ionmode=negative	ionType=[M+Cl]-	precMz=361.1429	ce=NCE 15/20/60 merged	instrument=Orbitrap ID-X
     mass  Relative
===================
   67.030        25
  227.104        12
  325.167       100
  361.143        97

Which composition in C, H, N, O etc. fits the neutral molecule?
C18H22N4O2
What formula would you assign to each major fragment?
325.167 C18H21N4O2-, 67.030 C3H3N2-
Present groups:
amide; alcohol; pyridine; pyrazole
Assigned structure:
O=C(NC1CC(Cn2cccn2)CC1O)c1ccnc2c1CCC2
